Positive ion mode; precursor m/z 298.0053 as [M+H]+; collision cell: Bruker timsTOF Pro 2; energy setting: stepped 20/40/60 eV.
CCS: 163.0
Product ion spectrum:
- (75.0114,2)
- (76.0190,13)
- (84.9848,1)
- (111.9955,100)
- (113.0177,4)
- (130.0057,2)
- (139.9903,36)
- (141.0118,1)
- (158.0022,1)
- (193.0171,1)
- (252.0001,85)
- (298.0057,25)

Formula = C11H8ClN3O3S
Smiles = O=C(O)Cc1csc(NC(=O)c2ccc(Cl)cn2)n1
